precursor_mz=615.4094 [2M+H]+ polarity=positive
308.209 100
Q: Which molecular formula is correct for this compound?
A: C15H25N5O2
Q: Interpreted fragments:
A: 308.209 C15H26N5O2+
Q: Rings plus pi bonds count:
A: 6
Q: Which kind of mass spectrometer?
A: Bruker timsTOF Pro 2
Q: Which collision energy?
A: 20 eV
Q: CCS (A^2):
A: 235.4
